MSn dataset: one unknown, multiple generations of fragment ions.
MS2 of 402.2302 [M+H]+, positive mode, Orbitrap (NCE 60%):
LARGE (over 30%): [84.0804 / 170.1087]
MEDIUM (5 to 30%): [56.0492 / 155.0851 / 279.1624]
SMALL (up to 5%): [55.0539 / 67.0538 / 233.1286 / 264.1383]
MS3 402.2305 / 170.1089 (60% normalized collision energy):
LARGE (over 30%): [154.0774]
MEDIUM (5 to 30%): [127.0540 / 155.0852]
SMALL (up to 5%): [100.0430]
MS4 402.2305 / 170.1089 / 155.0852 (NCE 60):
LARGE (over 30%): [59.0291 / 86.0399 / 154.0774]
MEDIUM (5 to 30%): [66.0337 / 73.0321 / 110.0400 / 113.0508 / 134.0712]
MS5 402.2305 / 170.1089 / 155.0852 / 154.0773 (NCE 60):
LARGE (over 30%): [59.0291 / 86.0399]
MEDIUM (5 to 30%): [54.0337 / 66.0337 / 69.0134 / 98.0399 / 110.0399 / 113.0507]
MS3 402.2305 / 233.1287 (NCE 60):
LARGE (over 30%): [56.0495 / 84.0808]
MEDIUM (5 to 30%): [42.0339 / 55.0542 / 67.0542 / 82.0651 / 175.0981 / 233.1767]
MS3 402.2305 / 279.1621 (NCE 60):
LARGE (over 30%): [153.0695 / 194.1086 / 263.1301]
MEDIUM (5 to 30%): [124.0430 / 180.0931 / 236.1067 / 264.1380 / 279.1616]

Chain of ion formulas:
C21H29FN5O2+, minus C13H16N2O2 gives C8H13FN3+, minus CH3 gives C7H10FN3+, minus H gives C7H9FN3+
C21H29FN5O2+, minus C8H12FN3 gives C13H17N2O2+
C21H29FN5O2+, minus C7H9NO gives C14H20FN4O+
Empirical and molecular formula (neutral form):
C21H28FN5O2
Structure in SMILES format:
COc1cccc(NC(=O)N2CCCC(N(C)c3ncnc(C(C)C)c3F)C2)c1
